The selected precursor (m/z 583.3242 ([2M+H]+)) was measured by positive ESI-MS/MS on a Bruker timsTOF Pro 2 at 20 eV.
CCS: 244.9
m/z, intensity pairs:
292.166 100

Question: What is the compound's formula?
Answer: C15H21N3O3
Question: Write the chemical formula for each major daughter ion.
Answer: 292.166 C15H22N3O3+
